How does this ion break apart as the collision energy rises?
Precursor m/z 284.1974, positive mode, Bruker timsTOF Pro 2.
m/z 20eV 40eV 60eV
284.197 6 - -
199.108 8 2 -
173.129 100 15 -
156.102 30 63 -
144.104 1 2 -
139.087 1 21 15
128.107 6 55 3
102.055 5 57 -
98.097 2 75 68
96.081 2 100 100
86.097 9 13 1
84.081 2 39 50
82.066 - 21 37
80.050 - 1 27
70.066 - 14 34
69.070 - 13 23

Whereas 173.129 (C8H17N2O2+) is the most intense fragment under gentle conditions, 96.081 (C6H10N+) prevails under harsh ones.
- Adduct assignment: [M+H]+
- Fragment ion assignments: 173.129 C8H17N2O2+; 156.102 C8H14NO2+; 139.087 C7H11N2O+; 128.107 C7H14NO+; 102.055 C4H8NO2+; 98.097 C6H12N+; 96.081 C6H10N+; 86.097 C5H12N+
- Give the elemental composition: C14H25N3O3
- SMILES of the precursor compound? COCC(=O)N1CCC(NC(=O)NC2CCCC2)CC1
